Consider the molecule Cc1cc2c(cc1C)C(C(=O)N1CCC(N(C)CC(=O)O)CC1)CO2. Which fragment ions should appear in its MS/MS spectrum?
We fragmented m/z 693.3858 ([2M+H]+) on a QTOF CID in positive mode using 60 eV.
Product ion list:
- +++ above 30% of base peak: 84.081 [C5H10N+],147.081 [C10H11O+],258.148 [C16H20NO2+],347.197 [C19H27N2O4+]
- ++ 5-30%: 159.078,216.101 [C13H14NO2+]
- + below 5%: 82.066 [C5H8N+],96.082 [C6H10N+],102.054 [C4H8NO2+],159.083,188.110
